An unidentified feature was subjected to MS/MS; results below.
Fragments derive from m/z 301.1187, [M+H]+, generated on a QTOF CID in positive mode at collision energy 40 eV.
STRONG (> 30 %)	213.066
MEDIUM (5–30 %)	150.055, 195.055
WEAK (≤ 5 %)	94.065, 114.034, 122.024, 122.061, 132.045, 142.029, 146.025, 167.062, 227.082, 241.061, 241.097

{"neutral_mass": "300.1110", "precursor_ion": "C16H17N2O4+", "fragments": "213.066 C12H9N2O2+, 195.055 C12H7N2O+, 167.062 C11H7N2+, 150.055 C8H8NO2+", "neutral_losses": "C4H8O2 (C4H8O2) to 213.066", "formula": "C16H16N2O4", "rdbe": "10", "groups": "ester; amide; methoxy; benzene ring", "smiles": "COC(=O)c1ccccc1NC(=O)c1coc(C2CCC2)n1", "name": "methyl 2-(2-cyclobutyl-1,3-oxazole-4-amido)benzoate"}
